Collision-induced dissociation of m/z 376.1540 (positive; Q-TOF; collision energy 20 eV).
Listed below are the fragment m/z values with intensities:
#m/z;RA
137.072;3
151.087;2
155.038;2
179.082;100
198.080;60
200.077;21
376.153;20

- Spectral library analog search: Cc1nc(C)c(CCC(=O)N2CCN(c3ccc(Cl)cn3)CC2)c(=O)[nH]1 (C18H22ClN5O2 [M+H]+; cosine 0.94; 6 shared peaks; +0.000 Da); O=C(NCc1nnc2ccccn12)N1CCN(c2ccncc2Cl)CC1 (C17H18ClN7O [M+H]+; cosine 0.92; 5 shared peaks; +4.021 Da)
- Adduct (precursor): [M+H]+
- Which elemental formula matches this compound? C18H22ClN5O2
- MS2 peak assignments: 198.080 C9H13ClN3+, 179.082 C9H11N2O2+
- Groups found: amide, pyridine, piperazine, pyrimidine, aryl chloride
- Compound: 5-{3-[4-(3-chloropyridin-2-yl)piperazin-1-yl]-3-oxopropyl}-2,6-dimethyl-3,4-dihydropyrimidin-4-one
- Best-matching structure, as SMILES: Cc1nc(C)c(CCC(=O)N2CCN(c3ncccc3Cl)CC2)c(=O)[nH]1
